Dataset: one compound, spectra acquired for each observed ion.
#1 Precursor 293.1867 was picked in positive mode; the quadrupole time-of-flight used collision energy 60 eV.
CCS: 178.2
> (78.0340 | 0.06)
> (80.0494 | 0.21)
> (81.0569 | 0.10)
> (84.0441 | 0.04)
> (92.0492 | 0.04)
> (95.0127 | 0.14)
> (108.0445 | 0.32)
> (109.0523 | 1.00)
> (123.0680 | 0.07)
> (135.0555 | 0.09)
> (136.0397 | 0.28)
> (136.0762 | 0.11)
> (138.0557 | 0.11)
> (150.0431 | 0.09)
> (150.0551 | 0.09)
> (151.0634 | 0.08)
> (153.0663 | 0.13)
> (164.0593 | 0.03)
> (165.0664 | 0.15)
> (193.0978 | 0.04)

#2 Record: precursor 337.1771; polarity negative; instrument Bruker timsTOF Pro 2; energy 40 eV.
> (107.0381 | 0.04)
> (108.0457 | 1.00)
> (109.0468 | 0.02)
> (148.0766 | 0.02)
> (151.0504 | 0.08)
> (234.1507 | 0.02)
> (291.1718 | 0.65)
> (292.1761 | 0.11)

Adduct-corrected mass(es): 292.1794 from 293.1867 as [M+H]+, 292.1789 from 337.1771 as [M+HCOO]-.
Q: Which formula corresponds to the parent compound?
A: C16H24N2O3
Q: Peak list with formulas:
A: from the [M+HCOO]- precursor, 291.1718 C16H23N2O3-, 151.0504 C7H7N2O2-, 108.0457 C6H6NO-, 107.0381 C6H5NO-
Q: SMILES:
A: Cn1cc(C(=O)NCC2CCOC2C(C)(C)C)ccc1=O
